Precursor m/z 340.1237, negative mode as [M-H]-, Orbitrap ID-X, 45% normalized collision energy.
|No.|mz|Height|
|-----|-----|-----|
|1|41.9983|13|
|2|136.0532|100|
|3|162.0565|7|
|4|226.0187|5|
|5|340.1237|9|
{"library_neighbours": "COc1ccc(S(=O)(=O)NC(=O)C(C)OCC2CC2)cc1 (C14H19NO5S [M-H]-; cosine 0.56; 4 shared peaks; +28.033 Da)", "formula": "C16H23NO5S", "smiles": "COc1ccc(S(=O)(=O)NC(=O)C2CCCOCC2)c(C)c1C"}
